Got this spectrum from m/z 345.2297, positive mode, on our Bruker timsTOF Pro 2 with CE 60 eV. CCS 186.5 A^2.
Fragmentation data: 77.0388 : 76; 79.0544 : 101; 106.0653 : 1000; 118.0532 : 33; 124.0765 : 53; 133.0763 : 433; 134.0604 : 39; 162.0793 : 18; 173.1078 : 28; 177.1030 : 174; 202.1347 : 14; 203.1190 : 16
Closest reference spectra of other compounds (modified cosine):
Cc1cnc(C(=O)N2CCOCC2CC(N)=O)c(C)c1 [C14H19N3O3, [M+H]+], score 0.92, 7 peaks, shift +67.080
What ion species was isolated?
[M+H]+
Which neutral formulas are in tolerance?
C12H28N10S (+1.5 ppm), C19H28N4O2 (+3.5 ppm), C14H26F2N8 (-7.0 ppm), C18H32O6 (+7.4 ppm), C12H25FN10O (+8.0 ppm); 21 CHNOPSFCl formulas within 10 ppm
Predicted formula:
C19H28N4O2
Tentative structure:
CCc1ccnc(C(=O)N2CCN(C(=O)NC3CCCCC3)CC2)c1
